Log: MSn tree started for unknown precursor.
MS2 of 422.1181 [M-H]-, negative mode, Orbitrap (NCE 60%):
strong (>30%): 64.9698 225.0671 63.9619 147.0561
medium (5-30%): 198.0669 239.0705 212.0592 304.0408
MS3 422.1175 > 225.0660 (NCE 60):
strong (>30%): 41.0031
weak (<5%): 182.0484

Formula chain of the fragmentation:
C22H20N3O4S- -(C9H11NO2S)-> C13H9N2O2-
- Based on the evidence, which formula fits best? C22H21N3O4S
- Predicted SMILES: Cc1ccc(CNS(=O)(=O)c2ccc3c(c2)C(=O)N(C)c2ncccc2O3)cc1C
